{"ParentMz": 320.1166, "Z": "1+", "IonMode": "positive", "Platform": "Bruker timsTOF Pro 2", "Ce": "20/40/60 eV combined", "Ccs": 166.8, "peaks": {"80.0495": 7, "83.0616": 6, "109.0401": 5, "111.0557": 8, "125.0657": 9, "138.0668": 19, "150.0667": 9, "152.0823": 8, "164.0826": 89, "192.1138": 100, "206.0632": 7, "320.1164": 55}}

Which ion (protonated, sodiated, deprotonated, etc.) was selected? [M+H]+
Formula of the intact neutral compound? C16H18ClN3O2
Molecular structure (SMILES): c1(=O)c(N2CCCC(Oc3ccccc3Cl)C2)nccn1C
